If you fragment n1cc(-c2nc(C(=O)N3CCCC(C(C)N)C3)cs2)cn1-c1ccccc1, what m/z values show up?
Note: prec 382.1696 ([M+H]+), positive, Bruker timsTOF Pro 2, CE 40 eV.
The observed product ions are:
+++, >30%:
254.0390
++, 5-30%:
182.0722 / 226.0441 / 272.0497
+, <5%:
256.0528
CCS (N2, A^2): 200.5
